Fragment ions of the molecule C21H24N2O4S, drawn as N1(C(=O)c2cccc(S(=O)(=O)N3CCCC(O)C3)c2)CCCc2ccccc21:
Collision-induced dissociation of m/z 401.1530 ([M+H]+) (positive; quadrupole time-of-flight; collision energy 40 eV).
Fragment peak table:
# M/Z|Height
168.996|2
182.061|5
210.092|100
235.100|3
236.108|19
250.054|3
286.090|2
329.097|5
383.144|6
CCS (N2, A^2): 192.9
